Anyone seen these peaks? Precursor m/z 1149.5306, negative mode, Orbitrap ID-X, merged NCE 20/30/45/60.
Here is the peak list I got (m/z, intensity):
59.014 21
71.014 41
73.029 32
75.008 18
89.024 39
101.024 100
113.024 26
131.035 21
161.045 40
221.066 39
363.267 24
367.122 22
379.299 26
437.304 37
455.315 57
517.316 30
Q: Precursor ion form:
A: [M-H]-
Q: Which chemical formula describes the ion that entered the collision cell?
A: C54H85O26-
Q: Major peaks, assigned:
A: 455.315 C29H43O4-; 437.304 C29H41O3-; 221.066 C8H13O7-; 161.045 C6H9O5-; 101.024 C4H5O3-; 89.024 C3H5O3-; 73.029 C3H5O2-; 71.014 C3H3O2-
Q: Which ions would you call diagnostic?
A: 113.024 = hexuronic-acid or hexose ring fragment
Q: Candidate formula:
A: C54H86O26
Q: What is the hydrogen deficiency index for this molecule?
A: 12
Q: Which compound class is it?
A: Prenol lipids / Terpene glycosides
Q: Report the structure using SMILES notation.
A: CC1OC(OC2C(CO)OC(OCC3OC(OC(=O)C45CCC6(C)C(=CCC7C8(C)CC(O)C(O)C(C)(C(=O)O)C8CCC76C)C4CC(C)(C)CC5O)C(OC4OC(CO)C(O)C(O)C4O)C(O)C3O)C(O)C2O)C(O)C(O)C1O
